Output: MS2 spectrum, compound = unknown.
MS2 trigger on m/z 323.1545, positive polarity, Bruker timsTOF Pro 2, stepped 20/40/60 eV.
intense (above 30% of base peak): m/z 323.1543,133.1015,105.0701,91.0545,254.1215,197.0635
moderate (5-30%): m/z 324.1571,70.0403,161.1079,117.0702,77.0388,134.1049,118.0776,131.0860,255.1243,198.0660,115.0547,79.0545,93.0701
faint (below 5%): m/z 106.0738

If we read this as [M+H]+, the neutral should be 323.1545 - 1.0073 = 322.1472 Da.
Formula: C15H22N4O2S, +2.7 ppm, RDBE 7 (one of 39 candidates at 10 ppm).
Identify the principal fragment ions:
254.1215 C13H20NO2S+, loss of C2H3N3
197.0635 C10H13O2S+, loss of C5H10N4
133.1015 C10H13+, loss of C5H10N4O2S
117.0702 C9H9+, loss of C6H14N4O2S
70.0403 C2H4N3+, loss of C13H19NO2S
Which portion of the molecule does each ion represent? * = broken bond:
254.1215 *CC(C)NS(=O)(=O)c1ccc(C(C)(C)C)cc1
197.0635 *S(=O)(=O)c1ccc(C(C)(C)C)cc1
133.1015 *c1ccc(C(C)(C)C)cc1
70.0403 *n1cncn1
In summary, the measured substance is CC(Cn1cncn1)NS(=O)(=O)c1ccc(C(C)(C)C)cc1, of composition C15H22N4O2S.
